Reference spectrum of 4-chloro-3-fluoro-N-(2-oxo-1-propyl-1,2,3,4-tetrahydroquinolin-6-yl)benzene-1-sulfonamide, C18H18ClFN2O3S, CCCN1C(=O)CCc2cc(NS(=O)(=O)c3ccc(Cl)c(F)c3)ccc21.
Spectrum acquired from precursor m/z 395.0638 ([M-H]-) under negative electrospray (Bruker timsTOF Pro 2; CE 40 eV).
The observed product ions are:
m/z 128.991;0.12, 144.986;0.07, 160.064;0.14, 192.953;1.00, 202.110;0.02, 203.119;0.27, 260.053;0.02, 287.039;0.03, 288.047;0.56, 324.015;0.29, 331.103;0.15, 352.010;0.62, 395.065;0.79
Ion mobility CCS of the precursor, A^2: 192.0
